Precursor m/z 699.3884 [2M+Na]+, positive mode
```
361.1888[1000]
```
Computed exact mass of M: 338.1994. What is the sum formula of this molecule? C21H26N2O2. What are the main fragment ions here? 361.1888 C21H26N2NaO2+. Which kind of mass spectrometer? Bruker timsTOF Pro 2. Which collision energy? 40 eV. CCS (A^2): 264.0.
